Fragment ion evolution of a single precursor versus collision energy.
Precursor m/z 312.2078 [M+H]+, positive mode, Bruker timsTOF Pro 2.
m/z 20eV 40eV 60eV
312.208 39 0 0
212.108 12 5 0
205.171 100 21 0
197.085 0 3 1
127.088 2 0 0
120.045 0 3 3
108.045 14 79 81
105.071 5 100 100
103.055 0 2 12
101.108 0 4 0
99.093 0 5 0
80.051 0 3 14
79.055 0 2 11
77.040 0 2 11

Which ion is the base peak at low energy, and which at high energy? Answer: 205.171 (C13H21N2+) and 105.071 (C8H9+), respectively.
Assigned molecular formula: C19H25N3O. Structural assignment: Cc1ccc(CN2CCCN(C(=O)c3c[nH]cc3C)CC2)cc1.
